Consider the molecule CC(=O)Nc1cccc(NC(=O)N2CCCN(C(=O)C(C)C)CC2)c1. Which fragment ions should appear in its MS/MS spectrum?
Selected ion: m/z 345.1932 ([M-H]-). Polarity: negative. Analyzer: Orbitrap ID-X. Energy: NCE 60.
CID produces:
ions = [(41.9980,14),(70.0656,53),(86.0606,77),(133.0401,100),(175.0507,40)]
